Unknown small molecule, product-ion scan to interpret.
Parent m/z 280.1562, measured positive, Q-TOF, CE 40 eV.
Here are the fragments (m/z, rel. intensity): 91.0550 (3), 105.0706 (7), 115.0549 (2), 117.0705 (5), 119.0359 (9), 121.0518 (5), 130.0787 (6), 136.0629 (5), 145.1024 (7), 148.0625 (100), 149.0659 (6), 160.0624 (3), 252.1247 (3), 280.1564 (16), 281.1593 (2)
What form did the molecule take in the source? [M+H]+
Identify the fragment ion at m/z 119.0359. C5H3N4+
Precursor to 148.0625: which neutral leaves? C10H12
Identify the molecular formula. C16H17N5
Degree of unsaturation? 11
2D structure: Cc1ccccc1C1CCN(c2ncnc3nc[nH]c23)C1
